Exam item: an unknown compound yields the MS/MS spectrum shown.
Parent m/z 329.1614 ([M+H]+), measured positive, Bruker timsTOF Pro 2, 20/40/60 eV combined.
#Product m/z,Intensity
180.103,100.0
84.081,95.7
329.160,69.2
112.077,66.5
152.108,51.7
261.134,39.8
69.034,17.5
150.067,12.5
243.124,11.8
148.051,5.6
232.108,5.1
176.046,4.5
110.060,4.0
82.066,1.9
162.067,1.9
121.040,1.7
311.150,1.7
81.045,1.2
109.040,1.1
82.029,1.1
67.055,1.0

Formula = C17H20N4O3
Smiles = Cc1noc2ncc(NC(=O)C3CCCN(C(=O)C4CC4)C3)cc12
